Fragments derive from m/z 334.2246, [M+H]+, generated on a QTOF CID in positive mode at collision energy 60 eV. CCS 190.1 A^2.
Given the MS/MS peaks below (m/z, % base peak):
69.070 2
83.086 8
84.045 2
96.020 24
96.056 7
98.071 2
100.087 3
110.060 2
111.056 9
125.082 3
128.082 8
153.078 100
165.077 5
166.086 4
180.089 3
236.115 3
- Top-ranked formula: C17H27N5O2
- SMILES: CC(C)C1CCC(C(=O)NCc2nnc3n2CCN(C)C3=O)CC1
